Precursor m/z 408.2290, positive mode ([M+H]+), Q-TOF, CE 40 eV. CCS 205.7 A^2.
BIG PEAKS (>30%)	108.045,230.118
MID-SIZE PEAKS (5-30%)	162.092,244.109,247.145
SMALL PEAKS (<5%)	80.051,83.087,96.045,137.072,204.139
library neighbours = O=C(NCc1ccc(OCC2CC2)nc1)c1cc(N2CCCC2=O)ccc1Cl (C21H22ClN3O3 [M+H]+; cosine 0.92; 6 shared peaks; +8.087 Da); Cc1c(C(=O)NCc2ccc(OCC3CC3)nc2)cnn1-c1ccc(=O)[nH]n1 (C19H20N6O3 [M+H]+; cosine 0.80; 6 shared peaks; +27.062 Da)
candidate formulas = C24H29N3O3 (+2.0 ppm), C23H34ClNO3 (-2.5 ppm), C18H34FN3O4S (-9.0 ppm), C16H30FN5O6 (+9.1 ppm); 63 CHNOPSFCl formulas within 10 ppm
formula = C24H29N3O3
smiles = O=C(NCc1ccc(OCC2CC2)nc1)c1cccc(NC(=O)C2CCCCC2)c1
name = 3-cyclohexaneamido-N-{[6-(cyclopropylmethoxy)pyridin-3-yl]methyl}benzamide
